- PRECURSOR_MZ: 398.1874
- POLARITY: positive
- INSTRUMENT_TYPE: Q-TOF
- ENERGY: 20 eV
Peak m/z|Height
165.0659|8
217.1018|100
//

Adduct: [M+H]+
Formula: C25H23N3O2
Groups: amide, benzene ring, pyrimidine
Name: 2-(2,4-dimethyl-6-oxo-1,6-dihydropyrimidin-5-yl)-N-[(naphthalen-1-yl)(phenyl)methyl]acetamide
Smiles: Cc1nc(C)c(CC(=O)NC(c2ccccc2)c2cccc3ccccc23)c(=O)[nH]1
